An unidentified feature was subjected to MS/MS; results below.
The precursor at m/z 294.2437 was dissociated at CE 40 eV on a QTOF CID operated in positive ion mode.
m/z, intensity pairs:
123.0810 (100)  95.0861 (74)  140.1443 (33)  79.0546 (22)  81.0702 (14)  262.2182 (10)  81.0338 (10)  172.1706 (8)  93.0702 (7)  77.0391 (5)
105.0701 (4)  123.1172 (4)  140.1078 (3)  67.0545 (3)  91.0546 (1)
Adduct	[M+H]+
Neutral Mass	293.2355
Precursor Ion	C18H32NO2+
Fragments	140.1443 C9H18N+; 123.0810 C8H11O+; 95.0861 C7H11+; 81.0702 C6H9+; 79.0546 C6H7+
Formula	C18H31NO2
Rdbe	4
Groups	amide, methoxy
Smiles	COCCC1(CNC(=O)C2C3CCCCC32)CCCCC1
